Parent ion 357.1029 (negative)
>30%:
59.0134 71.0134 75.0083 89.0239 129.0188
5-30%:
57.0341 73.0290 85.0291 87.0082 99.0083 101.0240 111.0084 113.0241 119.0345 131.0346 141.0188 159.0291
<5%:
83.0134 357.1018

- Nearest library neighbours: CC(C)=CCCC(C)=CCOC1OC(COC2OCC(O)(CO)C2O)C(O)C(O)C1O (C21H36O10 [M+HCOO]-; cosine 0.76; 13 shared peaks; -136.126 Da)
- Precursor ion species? [M-H]-
- What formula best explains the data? C12H22O12
- Ontology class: Fatty Acyls / Fatty acyl glycosides
- Proposed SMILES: C(O)(CO)C(OC1OC(CO)C(O)C(O)C1O)C(O)C(O)C(=O)O
- Annotated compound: Lactobionic acid
- MS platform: Orbitrap ID-X
- CE: 45% (normalized)
